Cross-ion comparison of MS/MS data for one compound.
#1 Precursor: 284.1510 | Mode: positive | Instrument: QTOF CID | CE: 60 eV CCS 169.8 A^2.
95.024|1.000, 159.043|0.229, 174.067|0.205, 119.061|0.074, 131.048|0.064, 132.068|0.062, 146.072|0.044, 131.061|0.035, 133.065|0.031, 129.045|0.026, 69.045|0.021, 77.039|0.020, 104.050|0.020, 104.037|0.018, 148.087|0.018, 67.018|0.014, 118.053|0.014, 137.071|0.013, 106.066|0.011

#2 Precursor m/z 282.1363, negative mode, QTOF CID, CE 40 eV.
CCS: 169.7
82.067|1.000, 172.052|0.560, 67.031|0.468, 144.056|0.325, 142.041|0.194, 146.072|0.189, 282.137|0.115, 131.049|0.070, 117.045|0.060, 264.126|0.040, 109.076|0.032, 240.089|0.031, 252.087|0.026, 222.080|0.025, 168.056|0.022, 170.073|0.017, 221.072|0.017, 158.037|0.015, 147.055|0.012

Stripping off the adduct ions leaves 283.1437 from 284.1510 as [M+H]+, 283.1436 from 282.1363 as [M-H]-.
{"formula": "C15H17N5O", "fragments": "from the [M-H]- precursor, 172.052 C9H6N3O-; 146.072 C8H8N3-; 144.056 C8H6N3-; 142.041 C8H4N3-; 67.031 C3H3N2-", "smiles": "CCCn1nccc1C(=O)Nc1nc2ccccc2n1C"}
